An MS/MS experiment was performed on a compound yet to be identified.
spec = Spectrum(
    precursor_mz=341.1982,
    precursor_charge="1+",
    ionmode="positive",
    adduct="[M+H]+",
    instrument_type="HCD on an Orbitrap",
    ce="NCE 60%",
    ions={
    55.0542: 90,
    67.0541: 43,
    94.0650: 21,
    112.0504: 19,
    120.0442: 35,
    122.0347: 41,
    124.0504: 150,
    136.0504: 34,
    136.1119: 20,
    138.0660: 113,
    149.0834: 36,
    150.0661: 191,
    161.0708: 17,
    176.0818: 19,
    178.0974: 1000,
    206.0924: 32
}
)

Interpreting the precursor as [M+H]+ gives M = 341.1982 - 1.0073, i.e. 340.1909 Da.
19 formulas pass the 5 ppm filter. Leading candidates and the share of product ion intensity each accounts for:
C13H30Cl2N6 +0.1 ppm, 93%
C16H25FN4O3 -0.4 ppm, 100%
C10H26FN8O2P +2.6 ppm, 16%
C19H24N4O2 +2.9 ppm, 100%
C11H29ClN8S -4.5 ppm, 95%
Equal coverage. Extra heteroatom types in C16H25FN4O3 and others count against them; C19H24N4O2 stands (+2.9 ppm, RDBE 10).
Fragment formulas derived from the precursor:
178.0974 C9H12N3O+, loss of C10H13NO
150.0661 C7H8N3O+, loss of C12H17NO
138.0660 C6H8N3O+, loss of C13H17NO
124.0504 C5H6N3O+, loss of C14H19NO
55.0542 C4H7+, loss of C15H18N4O2
The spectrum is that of 1-(6-OXO-1,6-DIHYDROPYRIDAZIN-4-YL)-N-[3-(PROPAN-2-YL)PHENYL]PIPERIDINE-3-CARBOXAMIDE, C19H24N4O2, SMILES O=c1cc(N2CCCC(C(=O)Nc3cccc(C(C)C)c3)C2)cn[nH]1.
